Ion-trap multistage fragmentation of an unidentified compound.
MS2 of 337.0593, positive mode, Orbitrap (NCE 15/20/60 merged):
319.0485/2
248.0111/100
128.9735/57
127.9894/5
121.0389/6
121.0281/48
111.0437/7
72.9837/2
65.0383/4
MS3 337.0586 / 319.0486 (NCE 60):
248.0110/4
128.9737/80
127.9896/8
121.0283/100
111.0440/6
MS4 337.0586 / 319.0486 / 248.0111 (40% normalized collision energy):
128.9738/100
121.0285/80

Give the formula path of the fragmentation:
C15H14ClN2O5+, minus H2O gives C15H12ClN2O4+, minus C3H5NO gives C12H7ClNO3+
1. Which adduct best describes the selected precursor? [M+H]+
2. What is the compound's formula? C15H13ClN2O5
3. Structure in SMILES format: O=C(O)CCNC(=O)c1ccc(NC(=O)c2ccc(Cl)o2)cc1
